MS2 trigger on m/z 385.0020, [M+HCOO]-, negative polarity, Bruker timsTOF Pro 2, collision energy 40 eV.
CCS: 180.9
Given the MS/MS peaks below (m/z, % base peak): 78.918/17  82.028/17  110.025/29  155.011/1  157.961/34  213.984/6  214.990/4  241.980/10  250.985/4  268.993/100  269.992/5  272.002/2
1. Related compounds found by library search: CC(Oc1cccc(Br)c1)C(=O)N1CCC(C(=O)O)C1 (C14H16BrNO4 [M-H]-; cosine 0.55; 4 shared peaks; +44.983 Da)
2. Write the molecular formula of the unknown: C11H12BrF3N2O2
3. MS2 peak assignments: 268.993 C10H10BrN2O2-, 157.961 C5H5BrN-, 110.025 C5H4NO2-, 82.028 C4H4NO-, 78.918 Br-
4. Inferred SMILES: Cn1cc(Br)cc1C(=O)N1CCC(O)(C(F)(F)F)C1
